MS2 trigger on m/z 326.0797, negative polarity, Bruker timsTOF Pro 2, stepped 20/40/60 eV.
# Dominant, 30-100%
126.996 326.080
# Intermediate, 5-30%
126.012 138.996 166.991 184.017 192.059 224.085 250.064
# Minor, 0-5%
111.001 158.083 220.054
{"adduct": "[M-H]-", "neutral_mass": "327.0874", "formula": "C15H18ClNO5", "rdbe": "7", "smiles": "O=C(O)C1(COC)CCN(C(=O)COc2ccc(Cl)cc2)C1"}
